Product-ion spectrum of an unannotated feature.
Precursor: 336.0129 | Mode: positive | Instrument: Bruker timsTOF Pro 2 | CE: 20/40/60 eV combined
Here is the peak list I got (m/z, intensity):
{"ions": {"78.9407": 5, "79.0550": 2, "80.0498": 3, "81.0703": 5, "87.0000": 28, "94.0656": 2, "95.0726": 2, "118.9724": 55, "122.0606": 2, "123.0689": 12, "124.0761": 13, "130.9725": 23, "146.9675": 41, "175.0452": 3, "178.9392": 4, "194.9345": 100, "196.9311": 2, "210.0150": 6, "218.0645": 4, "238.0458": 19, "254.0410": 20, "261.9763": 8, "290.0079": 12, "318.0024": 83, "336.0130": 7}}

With [M+H]+ as the ion type, we get M = 336.0129 - 1.0073 = 335.0056.
formula_candidates=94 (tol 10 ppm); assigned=C12H14ClNO4S2; error=+1.0 ppm; rdbe=6
Diagnostic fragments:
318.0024 C12H13ClNO3S2+, loss of water (H2O)
290.0079 C11H13ClNO2S2+, loss of formic acid (or H2O + CO) (CH2O2)
261.9763 C9H9ClNO2S2+, loss of C3H6O2
194.9345 C5H4ClO2S2+, loss of C7H11NO2
130.9725 C5H4ClS+, loss of C7H11NO4S
124.0761 C7H10NO+, loss of C5H5ClO3S2
123.0689 C7H9NO+, loss of C5H6ClO3S2
118.9724 C4H4ClS+, loss of C8H11NO4S
81.0703 C6H9+, loss of C6H6ClNO4S2
Matched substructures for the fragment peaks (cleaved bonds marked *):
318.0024 *C(=O)C1CC2CCC1N2S(=O)(=O)c1cc(C)c(Cl)s1
290.0079 *C1CC2CCC1N2S(=O)(=O)c1cc(C)c(Cl)s1
261.9763 *C1CCC(*)N1S(=O)(=O)c1cc(C)c(Cl)s1
194.9345 *S(=O)(=O)c1cc(C)c(Cl)s1
Assigned: 7-[(5-chloro-4-methylthiophen-2-yl)sulfonyl]-7-azabicyclo[2.2.1]heptane-2-carboxylic acid / C12H14ClNO4S2 / S(=O)(=O)(c1cc(C)c(Cl)s1)N1C2CCC1C(C(=O)O)C2
